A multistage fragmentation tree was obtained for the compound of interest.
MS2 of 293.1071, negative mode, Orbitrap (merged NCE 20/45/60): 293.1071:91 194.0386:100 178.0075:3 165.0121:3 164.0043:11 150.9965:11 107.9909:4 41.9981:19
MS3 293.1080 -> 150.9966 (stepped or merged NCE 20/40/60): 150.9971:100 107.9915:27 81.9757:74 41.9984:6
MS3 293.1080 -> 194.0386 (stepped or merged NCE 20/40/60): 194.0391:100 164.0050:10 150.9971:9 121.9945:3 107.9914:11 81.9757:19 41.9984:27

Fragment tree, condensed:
C13H17N4O2S- -(C7H14N2O)-> C6H3N2OS-
C13H17N4O2S- -(C5H9NO)-> C8H8N3OS-
Adduct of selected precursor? [M-H]-
Top-ranked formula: C13H18N4O2S
State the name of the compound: 2-amino-N-methyl-N-({4-oxo-3H,4H-thieno[3,2-d]pyrimidin-2-yl}methyl)pentanamide
Canonical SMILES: [nH]1c(CN(C)C(=O)C(N)CCC)nc(=O)c2sccc12
